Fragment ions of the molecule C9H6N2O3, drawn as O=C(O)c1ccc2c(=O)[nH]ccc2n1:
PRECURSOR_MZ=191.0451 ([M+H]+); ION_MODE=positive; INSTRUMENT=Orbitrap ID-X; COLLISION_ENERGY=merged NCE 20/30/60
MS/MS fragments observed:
large, 30-100%: 117.0444 [C7H5N2+] / 163.0498 [C8H7N2O2+] / 191.0446 [C9H7N2O3+]. medium, 5-30%: 63.0226 / 90.0335 / 145.0394 [C8H5N2O+]. small, 0-5%: 108.0441 / 120.0442 / 147.0550 [C8H7N2O+].
